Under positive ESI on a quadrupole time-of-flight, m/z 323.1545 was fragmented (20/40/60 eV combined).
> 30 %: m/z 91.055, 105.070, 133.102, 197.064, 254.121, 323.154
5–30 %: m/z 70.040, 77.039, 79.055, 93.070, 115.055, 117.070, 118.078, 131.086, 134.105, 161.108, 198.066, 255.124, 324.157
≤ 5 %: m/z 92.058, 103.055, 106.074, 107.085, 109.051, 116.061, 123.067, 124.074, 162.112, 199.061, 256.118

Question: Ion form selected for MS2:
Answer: [M+H]+
Question: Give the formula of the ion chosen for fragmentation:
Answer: C15H23N4O2S+
Question: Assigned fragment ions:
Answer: 254.121 C13H20NO2S+, 197.064 C10H13O2S+, 133.102 C10H13+
Question: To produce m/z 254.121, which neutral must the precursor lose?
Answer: C2H3N3
Question: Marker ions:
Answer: 77.039 = phenyl
Question: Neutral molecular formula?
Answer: C15H22N4O2S
Question: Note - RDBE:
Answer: 7
Question: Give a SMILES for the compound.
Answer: CC(Cn1cncn1)NS(=O)(=O)c1ccc(C(C)(C)C)cc1
